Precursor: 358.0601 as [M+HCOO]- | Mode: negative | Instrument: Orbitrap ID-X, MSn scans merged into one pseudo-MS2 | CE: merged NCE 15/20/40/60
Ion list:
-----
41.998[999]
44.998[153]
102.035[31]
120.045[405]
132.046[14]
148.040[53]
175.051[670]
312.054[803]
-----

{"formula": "C16H12ClN3O2", "groups": "amide; benzene ring; aryl chloride", "smiles": "O=C(NCc1nc(-c2ccc(Cl)cc2)no1)c1ccccc1"}
